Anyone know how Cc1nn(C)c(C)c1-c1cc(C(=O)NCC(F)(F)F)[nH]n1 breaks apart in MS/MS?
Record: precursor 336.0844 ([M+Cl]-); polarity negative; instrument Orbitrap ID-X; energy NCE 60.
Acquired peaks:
50.003 385
76.000 176
93.046 111
105.009 323
113.016 220
126.023 999
134.072 260
151.019 157
160.075 140
169.064 431
175.099 357
185.083 159
186.067 128
212.094 196
224.058 433
260.095 900
